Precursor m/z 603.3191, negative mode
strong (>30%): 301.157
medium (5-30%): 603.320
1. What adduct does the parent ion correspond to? [2M-H]-
2. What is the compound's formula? C17H22N2O3
3. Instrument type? Bruker timsTOF Pro 2
4. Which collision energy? 20 eV
5. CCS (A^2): 237.9
